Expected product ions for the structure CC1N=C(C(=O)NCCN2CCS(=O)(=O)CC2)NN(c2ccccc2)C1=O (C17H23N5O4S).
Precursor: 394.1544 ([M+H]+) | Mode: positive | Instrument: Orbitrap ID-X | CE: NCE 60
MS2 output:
big peaks (over 30%): 91.054	118.065	123.055	160.086 | mid-size peaks (5 to 30%): 44.049	70.065	72.044	92.049	93.057	97.039	113.070	114.066	119.060	126.066	140.081	162.058	163.050	170.071	188.081	189.066
